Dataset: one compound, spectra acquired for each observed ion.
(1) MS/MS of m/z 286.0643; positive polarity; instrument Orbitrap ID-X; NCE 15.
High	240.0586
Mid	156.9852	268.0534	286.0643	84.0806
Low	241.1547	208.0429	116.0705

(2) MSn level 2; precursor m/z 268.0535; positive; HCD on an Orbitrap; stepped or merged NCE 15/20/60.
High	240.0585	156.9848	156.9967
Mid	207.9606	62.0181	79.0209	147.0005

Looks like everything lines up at 285.0570 from 286.0643 as [M+H]+, 285.0568 from 268.0535 as [M+H-H2O]+ neutral.
Predicted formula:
C13H13ClFNO3
Annotate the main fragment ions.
from the [M+H-H2O]+ precursor, 240.0585 C12H12ClFNO+, 156.9848 C7H3ClFO+
Suggested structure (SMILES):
O=C(NC1(C(=O)O)CCCC1)c1cccc(F)c1Cl
